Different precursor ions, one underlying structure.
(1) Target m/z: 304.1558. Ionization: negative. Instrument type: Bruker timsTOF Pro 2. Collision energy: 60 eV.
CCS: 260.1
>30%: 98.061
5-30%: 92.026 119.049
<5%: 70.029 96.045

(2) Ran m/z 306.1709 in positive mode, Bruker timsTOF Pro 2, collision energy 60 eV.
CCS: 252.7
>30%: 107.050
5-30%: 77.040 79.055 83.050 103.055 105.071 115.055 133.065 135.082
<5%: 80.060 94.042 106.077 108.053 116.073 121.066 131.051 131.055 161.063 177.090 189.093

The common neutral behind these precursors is 305.1631 from 304.1558 as [M-H]-, 305.1636 from 306.1709 as [M+H]+.
formula	C17H23NO4
fragments	from the [M-H]- precursor, 119.049 C8H7O-; 98.061 C5H8NO-; 96.045 C5H6NO-; 92.026 C6H4O-; 70.029 C3H4NO-
smiles	C(=O)(NCC(Cc1ccc(OCC)cc1)C(=O)O)C1CC1C
